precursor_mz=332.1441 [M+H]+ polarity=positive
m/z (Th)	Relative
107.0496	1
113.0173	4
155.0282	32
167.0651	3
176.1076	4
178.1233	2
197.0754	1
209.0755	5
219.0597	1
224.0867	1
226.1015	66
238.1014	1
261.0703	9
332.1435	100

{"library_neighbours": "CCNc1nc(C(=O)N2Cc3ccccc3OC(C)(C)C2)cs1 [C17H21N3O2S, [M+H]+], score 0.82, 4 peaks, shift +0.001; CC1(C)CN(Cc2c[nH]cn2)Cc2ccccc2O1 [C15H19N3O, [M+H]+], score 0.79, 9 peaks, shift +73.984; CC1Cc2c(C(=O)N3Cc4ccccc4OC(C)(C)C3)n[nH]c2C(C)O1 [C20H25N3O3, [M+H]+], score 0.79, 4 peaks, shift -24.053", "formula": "C17H21N3O2S", "smiles": "CC(=O)Nc1nc(CN2Cc3ccccc3OC(C)(C)C2)cs1", "name": "N-{4-[(2,2-dimethyl-2,3,4,5-tetrahydro-1,4-benzoxazepin-4-yl)methyl]-1,3-thiazol-2-yl}acetamide", "instrument": "Bruker timsTOF Pro 2", "collision_energy": "20 eV", "ccs": "176.1"}
